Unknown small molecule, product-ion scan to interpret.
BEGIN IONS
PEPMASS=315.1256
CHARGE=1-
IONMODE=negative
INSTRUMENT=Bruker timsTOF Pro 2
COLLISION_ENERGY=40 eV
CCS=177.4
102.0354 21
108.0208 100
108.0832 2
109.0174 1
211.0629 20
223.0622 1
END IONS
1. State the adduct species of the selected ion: [M-H]-
2. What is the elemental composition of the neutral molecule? C19H16N4O
3. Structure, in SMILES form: N#Cc1ccc(C(=O)Nc2ccnn2CCc2ccccc2)cc1
4. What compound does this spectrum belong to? 4-cyano-N-[1-(2-phenylethyl)-1H-pyrazol-5-yl]benzamide
